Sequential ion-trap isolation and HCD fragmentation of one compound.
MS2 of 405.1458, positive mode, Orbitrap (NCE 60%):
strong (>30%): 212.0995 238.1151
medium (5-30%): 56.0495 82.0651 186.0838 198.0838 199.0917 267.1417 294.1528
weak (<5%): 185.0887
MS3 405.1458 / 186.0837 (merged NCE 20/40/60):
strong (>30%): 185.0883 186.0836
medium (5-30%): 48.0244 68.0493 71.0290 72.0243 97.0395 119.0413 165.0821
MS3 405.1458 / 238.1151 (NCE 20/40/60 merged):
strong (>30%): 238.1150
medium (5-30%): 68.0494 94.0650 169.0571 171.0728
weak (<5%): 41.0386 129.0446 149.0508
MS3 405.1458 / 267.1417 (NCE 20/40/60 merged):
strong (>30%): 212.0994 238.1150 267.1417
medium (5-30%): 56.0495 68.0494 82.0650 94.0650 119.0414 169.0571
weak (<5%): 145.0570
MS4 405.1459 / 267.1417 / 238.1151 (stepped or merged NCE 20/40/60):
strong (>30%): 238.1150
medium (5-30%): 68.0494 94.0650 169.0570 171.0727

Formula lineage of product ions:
C16H18F5N6O+, minus C8H8F3N3O gives C8H10F2N3+
C16H18F5N6O+, minus C4H4F3N3O gives C12H14F2N3+
C16H18F5N6O+, minus C3HF3N2O gives C13H17F2N4+, minus CH3N gives C12H14F2N3+
Adduct	[M+H]+
Formula	C16H17F5N6O
Smiles	FC(F)c1cc(N2CCN(Cc3nnc(C(F)(F)F)o3)CC2)nc(C2CC2)n1
